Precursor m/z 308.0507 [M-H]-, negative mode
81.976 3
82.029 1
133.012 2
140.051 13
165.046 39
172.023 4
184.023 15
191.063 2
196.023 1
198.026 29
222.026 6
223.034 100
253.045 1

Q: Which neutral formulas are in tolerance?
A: C16H11N3O2S (+2.5 ppm), C13H10ClF2N5 (-4.2 ppm), C13H9F2N3O4 (+6.0 ppm); 63 CHNOPSFCl formulas within 10 ppm
Q: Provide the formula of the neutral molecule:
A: C16H11N3O2S
Q: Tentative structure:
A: Cc1cc(C(=O)Nc2sc(-c3ccccc3)cc2C#N)on1
Q: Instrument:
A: Bruker timsTOF Pro 2
Q: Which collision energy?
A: 40 eV
Q: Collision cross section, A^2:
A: 173.1
